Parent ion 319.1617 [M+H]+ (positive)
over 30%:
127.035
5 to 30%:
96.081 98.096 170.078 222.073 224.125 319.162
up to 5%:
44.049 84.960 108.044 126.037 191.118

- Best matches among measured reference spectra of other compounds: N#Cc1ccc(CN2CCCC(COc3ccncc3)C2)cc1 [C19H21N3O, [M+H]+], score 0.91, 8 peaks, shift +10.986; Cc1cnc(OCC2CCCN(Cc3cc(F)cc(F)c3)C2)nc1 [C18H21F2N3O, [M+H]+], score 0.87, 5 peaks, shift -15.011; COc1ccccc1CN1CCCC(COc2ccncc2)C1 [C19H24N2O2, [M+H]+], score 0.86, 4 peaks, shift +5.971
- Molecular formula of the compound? C18H20F2N2O
- Please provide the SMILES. c1cc(F)c(CN2CCCC(COc3ccncc3)C2)c(F)c1
- Instrument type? Orbitrap ID-X
- Which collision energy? 45% (normalized)
